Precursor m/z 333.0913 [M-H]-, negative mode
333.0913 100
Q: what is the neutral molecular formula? C16H18N2O4S. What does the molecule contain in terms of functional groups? amide, methoxy, aniline nitrogen, sulfonamide, benzene ring. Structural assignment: COc1ccc(C)cc1S(=O)(=O)Nc1ccc(NC(C)=O)cc1. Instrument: Orbitrap ID-X. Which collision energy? NCE 20%.
